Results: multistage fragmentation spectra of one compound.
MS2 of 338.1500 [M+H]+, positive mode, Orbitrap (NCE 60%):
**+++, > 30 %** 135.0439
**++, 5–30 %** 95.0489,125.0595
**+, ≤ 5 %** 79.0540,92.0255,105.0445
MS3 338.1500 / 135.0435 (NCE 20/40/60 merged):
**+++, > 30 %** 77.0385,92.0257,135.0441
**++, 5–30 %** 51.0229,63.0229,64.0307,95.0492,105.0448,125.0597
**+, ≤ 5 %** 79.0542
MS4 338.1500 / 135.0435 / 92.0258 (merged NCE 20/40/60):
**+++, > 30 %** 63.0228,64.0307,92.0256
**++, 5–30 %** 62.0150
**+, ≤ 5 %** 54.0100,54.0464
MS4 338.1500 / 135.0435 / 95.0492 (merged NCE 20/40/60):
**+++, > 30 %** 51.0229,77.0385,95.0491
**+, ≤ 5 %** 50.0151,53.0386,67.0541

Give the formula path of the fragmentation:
C19H20N3O3+, minus C11H13N3O gives C8H7O2+, minus C2H3O gives C6H4O+
C19H20N3O3+, minus C11H13N3O gives C8H7O2+, minus C2O gives C6H7O+
Provide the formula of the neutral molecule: C19H19N3O3. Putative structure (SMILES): Cc1cc(C)ccc1Cc1nnc(NC(=O)c2ccc(OC)cc2)o1.
